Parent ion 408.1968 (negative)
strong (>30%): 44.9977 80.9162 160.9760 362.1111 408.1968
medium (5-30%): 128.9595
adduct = [M+Cl]-
formula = C20H28FN5O
instrument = Orbitrap ID-X
collision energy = stepped or merged NCE 15/20/60
